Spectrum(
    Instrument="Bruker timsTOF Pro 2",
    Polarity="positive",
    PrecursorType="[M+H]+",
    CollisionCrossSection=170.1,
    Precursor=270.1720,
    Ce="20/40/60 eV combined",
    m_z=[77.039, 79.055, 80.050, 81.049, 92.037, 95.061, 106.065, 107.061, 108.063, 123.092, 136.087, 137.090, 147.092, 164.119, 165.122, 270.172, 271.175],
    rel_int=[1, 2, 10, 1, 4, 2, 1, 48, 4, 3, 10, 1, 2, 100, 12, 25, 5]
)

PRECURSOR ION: C15H20N5+
FORMULA: C15H19N5
SMILES: Cc1nc2c(c(NCc3ccc(N)nc3)n1)CCCC2
NAME: N-[(6-aminopyridin-3-yl)methyl]-2-methyl-5,6,7,8-tetrahydroquinazolin-4-amine
